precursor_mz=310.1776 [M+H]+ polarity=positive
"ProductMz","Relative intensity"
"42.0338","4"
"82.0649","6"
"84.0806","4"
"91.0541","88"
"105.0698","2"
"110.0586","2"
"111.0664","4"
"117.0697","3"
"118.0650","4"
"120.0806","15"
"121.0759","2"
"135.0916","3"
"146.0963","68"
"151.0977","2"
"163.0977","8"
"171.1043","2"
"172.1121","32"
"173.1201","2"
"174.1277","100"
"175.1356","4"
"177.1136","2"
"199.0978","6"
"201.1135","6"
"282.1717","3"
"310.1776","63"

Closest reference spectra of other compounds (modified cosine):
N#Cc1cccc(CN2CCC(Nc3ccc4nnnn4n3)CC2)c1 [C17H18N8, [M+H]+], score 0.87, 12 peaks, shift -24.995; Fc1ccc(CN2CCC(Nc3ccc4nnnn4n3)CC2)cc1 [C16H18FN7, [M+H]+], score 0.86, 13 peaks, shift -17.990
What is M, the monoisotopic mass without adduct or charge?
309.1702
Identify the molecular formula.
C16H19N7
Determine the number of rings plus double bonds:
11
What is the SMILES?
c1ccc(CN2CCC(Nc3ccc4nnnn4n3)CC2)cc1
Instrument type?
Orbitrap ID-X
Which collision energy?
NCE 15
